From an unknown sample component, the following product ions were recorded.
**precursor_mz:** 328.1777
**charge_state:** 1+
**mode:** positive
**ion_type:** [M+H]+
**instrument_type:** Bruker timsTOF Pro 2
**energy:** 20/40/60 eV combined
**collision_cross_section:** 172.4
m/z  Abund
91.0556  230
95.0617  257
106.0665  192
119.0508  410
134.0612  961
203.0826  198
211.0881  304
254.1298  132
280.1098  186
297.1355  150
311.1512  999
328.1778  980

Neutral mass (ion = [M+H]+): 328.1777 - 1.0073 = 327.1704 Da.
Taking C17H21N5O2 from the 30 candidates at 10 ppm (+2.7 ppm error, RDBE 10).
Reading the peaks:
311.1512 C17H19N4O2+, loss of ammonia (H3N)
211.0881 C13H11N2O+, loss of C4H11N3O
134.0612 C8H8NO+, loss of C9H14N4O
119.0508 C8H7O+, loss of C9H15N5O
95.0617 C5H7N2+, loss of C12H15N3O2
Substructures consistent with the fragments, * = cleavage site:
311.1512 *C(=O)c1cccc(CNC2CC(=O)N(C)C2c2ccnn2C)c1
134.0612 *Cc1cccc(C(N)=O)c1
119.0508 *Cc1cccc(C(*)=O)c1
95.0617 *C(*)c1ccnn1C
We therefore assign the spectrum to C1(=O)CC(NCc2cccc(C(N)=O)c2)C(c2ccnn2C)N1C, a compound of formula C17H21N5O2.
